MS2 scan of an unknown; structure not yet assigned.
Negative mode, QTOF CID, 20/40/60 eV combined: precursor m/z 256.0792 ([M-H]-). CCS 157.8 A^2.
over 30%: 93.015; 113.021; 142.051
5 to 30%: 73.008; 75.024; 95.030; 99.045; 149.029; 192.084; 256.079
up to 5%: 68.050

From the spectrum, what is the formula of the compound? C12H13F2NO3
Present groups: carboxylic acid; amide; benzene ring; aryl fluoride
Structural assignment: C(NC(=O)c1c(F)cccc1F)(C(=O)O)C(C)C
